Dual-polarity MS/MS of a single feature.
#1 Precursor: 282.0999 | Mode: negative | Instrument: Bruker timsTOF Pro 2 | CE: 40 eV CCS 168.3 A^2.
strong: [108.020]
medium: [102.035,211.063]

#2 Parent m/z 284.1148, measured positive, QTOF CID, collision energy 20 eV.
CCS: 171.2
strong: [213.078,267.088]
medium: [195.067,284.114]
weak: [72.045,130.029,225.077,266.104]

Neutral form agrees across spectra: 283.1072 from 282.0999 as [M-H]-, 283.1075 from 284.1148 as [M+H]+.
Which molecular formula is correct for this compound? C14H13N5O2. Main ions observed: from the [M-H]- precursor, 211.063 C11H7N4O-; 108.020 C4H2N3O-; 102.035 C7H4N-. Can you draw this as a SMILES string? N#Cc1ccc(C(=O)Nc2ccn(CCC(N)=O)n2)cc1.
